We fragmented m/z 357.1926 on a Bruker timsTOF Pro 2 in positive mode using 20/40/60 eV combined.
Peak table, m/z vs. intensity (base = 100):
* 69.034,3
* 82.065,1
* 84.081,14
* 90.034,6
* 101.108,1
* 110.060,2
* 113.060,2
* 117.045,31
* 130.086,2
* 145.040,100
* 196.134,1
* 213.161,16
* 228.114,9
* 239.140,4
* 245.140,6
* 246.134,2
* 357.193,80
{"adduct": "[M+H]+", "precursor_ion": "C19H25N4O3+", "fragments": "245.140 C13H17N4O+; 239.140 C12H19N2O3+; 228.114 C13H14N3O+; 213.161 C11H21N2O2+; 145.040 C8H5N2O+; 117.045 C7H5N2+; 90.034 C6H4N+; 84.081 C5H10N+", "formula": "C19H24N4O3", "groups": "amide; pyridine; pyrrolidine", "smiles": "CC1(NC(=O)CC2CCOC2)CCN(C(=O)c2cc3cccnc3[nH]2)C1"}
